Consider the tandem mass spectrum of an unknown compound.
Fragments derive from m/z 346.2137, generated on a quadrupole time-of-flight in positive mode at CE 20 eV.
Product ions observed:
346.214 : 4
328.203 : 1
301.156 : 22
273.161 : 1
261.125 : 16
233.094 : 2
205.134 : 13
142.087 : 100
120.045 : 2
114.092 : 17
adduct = [M+H]+
formula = C19H27N3O3
smiles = C1CCC(NC(=O)c2ccc(NC(=O)CCCC(=O)NCC)cc2)C1
